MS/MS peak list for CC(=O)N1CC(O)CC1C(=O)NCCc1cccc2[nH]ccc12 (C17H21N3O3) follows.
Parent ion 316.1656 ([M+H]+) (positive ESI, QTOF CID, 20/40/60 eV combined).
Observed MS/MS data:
small peaks [<5%]: [161.1078, 274.1550]
mid-size peaks [5-30%]: [68.0501, 144.0812, 156.0658, 316.1661]
big peaks [>30%]: [86.0606, 128.0710]
Ion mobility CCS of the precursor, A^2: 168.2
